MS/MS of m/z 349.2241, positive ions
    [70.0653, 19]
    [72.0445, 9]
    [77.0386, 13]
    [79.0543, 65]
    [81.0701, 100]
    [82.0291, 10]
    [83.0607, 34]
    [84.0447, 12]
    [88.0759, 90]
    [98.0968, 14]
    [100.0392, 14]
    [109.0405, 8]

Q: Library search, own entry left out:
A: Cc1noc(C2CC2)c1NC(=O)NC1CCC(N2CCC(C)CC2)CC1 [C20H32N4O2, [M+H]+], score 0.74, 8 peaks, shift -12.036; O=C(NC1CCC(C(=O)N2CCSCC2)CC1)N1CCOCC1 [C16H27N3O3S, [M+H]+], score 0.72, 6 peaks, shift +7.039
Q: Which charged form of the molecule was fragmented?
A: [M+H]+
Q: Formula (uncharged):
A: C18H28N4O3
Q: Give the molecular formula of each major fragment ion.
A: 98.0968 C6H12N+; 88.0759 C4H10NO+; 84.0447 C4H6NO+; 83.0607 C4H7N2+; 81.0701 C6H9+; 79.0543 C6H7+; 77.0386 C6H5+; 70.0653 C4H8N+
Q: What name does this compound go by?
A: 3-(3-cyclopropyl-1,2,4-oxadiazol-5-yl)-N-{[1-(morpholin-4-yl)cyclopentyl]methyl}propanamide
Q: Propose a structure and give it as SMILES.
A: O=C(CCc1nc(C2CC2)no1)NCC1(N2CCOCC2)CCCC1
Q: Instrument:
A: Bruker timsTOF Pro 2
Q: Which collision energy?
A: 60 eV
Q: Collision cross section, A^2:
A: 178.8
